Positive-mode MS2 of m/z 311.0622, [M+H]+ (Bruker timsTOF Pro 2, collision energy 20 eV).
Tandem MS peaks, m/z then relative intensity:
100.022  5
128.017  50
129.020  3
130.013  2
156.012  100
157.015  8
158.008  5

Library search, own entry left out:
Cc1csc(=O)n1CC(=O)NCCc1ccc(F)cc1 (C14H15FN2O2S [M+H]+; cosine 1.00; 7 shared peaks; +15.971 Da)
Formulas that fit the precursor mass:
C14H15ClN2O2S (+2.1 ppm), C12H20ClO3PS (-3.2 ppm), C10H14O11 (+4.2 ppm), C12H14ClF3N2S (+10.0 ppm); 84 CHNOPSFCl formulas within 10 ppm
From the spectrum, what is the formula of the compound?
C14H15ClN2O2S
Formula, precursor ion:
C14H16ClN2O2S+
Main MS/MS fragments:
156.012 C6H6NO2S+; 128.017 C5H6NOS+; 100.022 C4H6NS+
Note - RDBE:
8
Best-matching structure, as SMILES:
Cc1csc(=O)n1CC(=O)NCCc1cccc(Cl)c1
